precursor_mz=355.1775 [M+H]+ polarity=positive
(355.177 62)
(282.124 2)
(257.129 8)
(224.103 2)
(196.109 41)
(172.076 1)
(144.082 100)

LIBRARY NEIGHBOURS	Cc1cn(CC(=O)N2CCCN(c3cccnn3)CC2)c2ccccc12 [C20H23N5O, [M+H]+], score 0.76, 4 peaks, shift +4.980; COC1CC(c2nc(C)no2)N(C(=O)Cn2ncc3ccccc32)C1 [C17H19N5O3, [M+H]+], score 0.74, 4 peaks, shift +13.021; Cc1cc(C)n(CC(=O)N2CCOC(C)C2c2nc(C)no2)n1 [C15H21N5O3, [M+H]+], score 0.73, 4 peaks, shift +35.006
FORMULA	C19H22N4O3
SMILES	CCc1nnc(C2CC(O)CN2C(=O)Cn2cc(C)c3ccccc32)o1
NAME	1-[(2R,4R)-2-(5-ethyl-1,3,4-oxadiazol-2-yl)-4-hydroxypyrrolidin-1-yl]-2-(3-methyl-1H-indol-1-yl)ethan-1-one
INSTRUMENT	Bruker timsTOF Pro 2
COLLISION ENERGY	20 eV
CCS	176.9
